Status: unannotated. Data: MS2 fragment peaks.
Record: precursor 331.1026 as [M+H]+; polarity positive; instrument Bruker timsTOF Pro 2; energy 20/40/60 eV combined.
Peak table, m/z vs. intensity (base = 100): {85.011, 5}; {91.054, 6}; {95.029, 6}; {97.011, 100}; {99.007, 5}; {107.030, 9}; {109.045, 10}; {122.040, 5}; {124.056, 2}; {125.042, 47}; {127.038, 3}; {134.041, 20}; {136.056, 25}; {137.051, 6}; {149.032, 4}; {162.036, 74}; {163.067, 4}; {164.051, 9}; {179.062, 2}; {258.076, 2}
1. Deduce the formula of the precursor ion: C16H16FN4OS+
2. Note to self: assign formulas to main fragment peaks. 125.042 C7H9S+; 109.045 C7H6F+; 97.011 C5H5S+
3. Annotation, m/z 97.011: C5H5S+
4. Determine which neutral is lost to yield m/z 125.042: C9H7FN4O
5. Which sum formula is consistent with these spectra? C16H15FN4OS
6. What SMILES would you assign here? CC(CNC(=O)c1cn(-c2ccc(F)cc2)nn1)c1ccsc1
